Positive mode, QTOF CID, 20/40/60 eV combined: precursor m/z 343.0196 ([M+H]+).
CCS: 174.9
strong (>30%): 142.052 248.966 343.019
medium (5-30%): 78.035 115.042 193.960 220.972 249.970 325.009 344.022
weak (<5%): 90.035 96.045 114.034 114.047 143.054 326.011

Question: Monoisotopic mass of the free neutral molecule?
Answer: 342.0116
Question: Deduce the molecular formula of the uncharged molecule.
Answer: C15H11BrN4O
Question: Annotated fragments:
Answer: 325.009 C15H10BrN4+, 248.966 C10H6BrN2O+, 220.972 C9H6BrN2+, 142.052 C9H6N2+, 78.035 C5H4N+
Question: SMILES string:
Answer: O=C(Nc1ccccn1)c1ccc(-n2cc(Br)cn2)cc1
